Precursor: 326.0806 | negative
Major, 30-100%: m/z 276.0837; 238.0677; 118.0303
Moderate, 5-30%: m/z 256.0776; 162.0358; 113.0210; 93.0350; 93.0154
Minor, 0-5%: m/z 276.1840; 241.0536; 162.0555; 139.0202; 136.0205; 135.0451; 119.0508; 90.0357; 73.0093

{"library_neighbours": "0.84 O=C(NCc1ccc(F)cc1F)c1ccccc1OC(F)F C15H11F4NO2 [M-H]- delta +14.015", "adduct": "[M-H]-", "candidate_formulas": "C8H17F4N3O4S (+0.9 ppm), C16H13F4NO2 (-1.1 ppm), C11H19FNO7P (-1.3 ppm), C15H14N5O2P (-1.9 ppm), C16H19ClFNOS (+5.8 ppm); 68 CHNOPSFCl formulas within 10 ppm", "formula": "C16H13F4NO2", "fragments": "276.0837 C15H12F2NO2-, 256.0776 C15H11FNO2-, 238.0677 C15H9FNO-, 162.0358 C9H5FNO-, 118.0303 C7H4NO-, 113.0210 C6H3F2-, 93.0350 C6H5O-", "rdbe": "9", "smiles": "C(F)(F)Oc1ccccc1C(=O)NC(C)c1ccc(F)cc1F", "instrument": "Bruker timsTOF Pro 2", "collision_energy": "stepped 20/40/60 eV", "ccs": "168.6"}
